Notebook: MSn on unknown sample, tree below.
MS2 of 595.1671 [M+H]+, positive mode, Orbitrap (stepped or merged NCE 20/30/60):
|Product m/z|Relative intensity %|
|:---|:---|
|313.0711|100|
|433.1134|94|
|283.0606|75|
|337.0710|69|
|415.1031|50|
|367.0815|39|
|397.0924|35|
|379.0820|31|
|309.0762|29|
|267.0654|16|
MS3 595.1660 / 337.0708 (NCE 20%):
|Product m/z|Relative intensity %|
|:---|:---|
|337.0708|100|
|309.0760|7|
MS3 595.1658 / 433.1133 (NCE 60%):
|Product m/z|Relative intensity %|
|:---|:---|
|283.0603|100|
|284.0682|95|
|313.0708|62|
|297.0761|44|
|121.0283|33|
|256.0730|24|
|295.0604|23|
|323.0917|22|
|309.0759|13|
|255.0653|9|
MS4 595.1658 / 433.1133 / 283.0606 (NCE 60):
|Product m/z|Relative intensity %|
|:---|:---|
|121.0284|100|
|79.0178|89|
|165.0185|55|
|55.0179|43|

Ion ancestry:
C27H31O15+, minus C8H18O9 gives C19H13O6+
C27H31O15+, minus C6H10O5 gives C21H21O10+, minus C5H10O5 gives C16H11O5+
Formula: C27H30O15
Class: Flavonoid glycosides
Smiles: O=c1cc(-c2ccc(O)cc2)oc2c(C3OC(CO)C(O)C(O)C3OC3OC(CO)C(O)C(O)C3O)c(O)cc(O)c12
Reported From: Cannabis sativa, Trollius ledebouri, Adonis aleppica
